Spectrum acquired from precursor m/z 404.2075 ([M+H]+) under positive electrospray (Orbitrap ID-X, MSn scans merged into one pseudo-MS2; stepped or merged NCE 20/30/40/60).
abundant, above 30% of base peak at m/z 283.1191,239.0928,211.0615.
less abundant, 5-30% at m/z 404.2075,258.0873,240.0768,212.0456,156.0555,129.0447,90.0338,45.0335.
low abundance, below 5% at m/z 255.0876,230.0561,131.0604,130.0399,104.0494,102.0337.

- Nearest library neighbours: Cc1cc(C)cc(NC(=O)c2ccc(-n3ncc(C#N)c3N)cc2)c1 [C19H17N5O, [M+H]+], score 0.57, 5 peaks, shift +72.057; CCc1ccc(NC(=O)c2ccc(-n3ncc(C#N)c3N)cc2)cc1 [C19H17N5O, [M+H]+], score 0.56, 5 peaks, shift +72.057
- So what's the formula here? C23H25N5O2
- Translate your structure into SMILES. CCN(CCNC(=O)c1cc2c(=O)n(CC)c3ccccc3n2n1)c1ccccc1
- Any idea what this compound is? 5-ETHYL-N-{2-[ETHYL(PHENYL)AMINO]ETHYL}-4-OXO-4H,5H-PYRAZOLO[1,5-A]QUINOXALINE-2-CARBOXAMIDE
